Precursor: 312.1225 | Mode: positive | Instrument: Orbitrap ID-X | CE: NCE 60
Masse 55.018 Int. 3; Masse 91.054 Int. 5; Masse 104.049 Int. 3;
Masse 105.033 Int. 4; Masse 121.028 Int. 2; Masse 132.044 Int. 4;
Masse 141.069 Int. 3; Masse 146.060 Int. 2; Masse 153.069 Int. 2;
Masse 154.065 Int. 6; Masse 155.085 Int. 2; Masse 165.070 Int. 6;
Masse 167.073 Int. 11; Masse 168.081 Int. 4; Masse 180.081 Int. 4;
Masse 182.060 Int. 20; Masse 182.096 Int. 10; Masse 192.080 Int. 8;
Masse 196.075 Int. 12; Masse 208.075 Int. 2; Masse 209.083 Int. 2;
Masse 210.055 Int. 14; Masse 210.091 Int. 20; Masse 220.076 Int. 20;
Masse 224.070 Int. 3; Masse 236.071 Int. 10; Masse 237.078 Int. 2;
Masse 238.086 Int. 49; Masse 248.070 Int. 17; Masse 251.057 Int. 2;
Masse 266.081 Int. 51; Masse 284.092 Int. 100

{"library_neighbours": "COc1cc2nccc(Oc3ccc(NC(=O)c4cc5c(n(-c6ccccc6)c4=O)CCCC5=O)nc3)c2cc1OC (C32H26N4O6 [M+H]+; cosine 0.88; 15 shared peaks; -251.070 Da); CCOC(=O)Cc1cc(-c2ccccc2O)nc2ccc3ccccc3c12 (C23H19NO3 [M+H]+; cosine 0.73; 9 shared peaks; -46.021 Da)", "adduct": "[M+H]+", "candidate_formulas": "C13H18ClN5O2 (+1.0 ppm), C18H17NO4 (-1.7 ppm), C9H19FN5O4P (-2.1 ppm), C19H18FNS (+2.7 ppm); 23 CHNOPSFCl formulas within 5 ppm", "formula": "C18H17NO4", "fragments": "284.092 C16H14NO4+, 266.081 C16H12NO3+, 248.070 C16H10NO2+, 238.086 C15H12NO2+, 220.076 C15H10NO+, 210.091 C14H12NO+, 210.055 C13H8NO2+, 182.060 C12H8NO+", "groups": "ester, ketone, benzene ring, pyridine", "smiles": "CCOC(=O)c1cc2c(n(-c3ccccc3)c1=O)CCCC2=O", "name": "ethyl 2,5-dioxo-1-phenyl-1,2,5,6,7,8-hexahydro-3-quinolinecarboxylate"}
